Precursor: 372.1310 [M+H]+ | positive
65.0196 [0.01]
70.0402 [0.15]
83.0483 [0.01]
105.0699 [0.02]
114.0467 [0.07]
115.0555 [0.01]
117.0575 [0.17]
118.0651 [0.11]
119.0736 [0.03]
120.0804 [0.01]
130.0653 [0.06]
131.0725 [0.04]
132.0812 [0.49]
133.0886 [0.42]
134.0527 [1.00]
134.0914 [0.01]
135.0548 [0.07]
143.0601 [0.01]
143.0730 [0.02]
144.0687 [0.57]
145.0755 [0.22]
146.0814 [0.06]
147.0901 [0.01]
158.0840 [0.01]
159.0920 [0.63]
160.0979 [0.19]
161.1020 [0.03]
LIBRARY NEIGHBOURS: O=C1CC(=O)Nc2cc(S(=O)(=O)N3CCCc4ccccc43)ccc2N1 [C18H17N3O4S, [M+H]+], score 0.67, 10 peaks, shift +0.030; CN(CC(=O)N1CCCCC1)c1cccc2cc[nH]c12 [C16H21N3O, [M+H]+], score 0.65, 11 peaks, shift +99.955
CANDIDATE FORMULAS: C15H19F2N5O2S (+2.6 ppm), C15H28ClFNO2PS (-3.7 ppm), C16H20F2N3O3P (+7.2 ppm), C20H19ClFN3O (+9.8 ppm); 96 CHNOPSFCl formulas within 10 ppm
FORMULA: C15H19F2N5O2S
PRECURSOR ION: C15H20F2N5O2S+
FRAGMENTS: 159.0920 C10H11N2+; 134.0527 C4H6F2N3+; 132.0812 C9H10N+; 118.0651 C8H8N+; 70.0402 C2H4N3+
SMILES: FC(F)Cn1ncnc1CNc1cccc2c1CCN(S(C)(=O)=O)C2
INSTRUMENT: Bruker timsTOF Pro 2
COLLISION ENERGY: 60 eV
CCS: 172.9
